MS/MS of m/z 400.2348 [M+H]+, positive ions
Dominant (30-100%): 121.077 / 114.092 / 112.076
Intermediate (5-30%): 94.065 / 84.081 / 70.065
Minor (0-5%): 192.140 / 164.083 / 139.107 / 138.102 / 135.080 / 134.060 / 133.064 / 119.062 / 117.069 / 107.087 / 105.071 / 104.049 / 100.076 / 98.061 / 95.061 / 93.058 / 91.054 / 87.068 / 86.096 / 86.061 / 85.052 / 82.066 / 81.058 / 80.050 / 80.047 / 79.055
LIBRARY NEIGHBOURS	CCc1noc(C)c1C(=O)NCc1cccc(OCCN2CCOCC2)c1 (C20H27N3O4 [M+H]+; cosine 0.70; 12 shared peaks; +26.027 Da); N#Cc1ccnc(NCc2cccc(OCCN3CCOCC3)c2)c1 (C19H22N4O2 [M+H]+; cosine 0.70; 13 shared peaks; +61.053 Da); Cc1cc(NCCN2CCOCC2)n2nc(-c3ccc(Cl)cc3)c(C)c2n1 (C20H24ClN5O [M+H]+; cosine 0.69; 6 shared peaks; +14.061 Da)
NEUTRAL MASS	399.2270
FORMULA	C21H29N5O3
SMILES	c12[nH]ncc1CC(NC(=O)NCc1cccc(OCCN3CCOCC3)c1)CC2
INSTRUMENT	Bruker timsTOF Pro 2
COLLISION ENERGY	60 eV
CCS	190.3
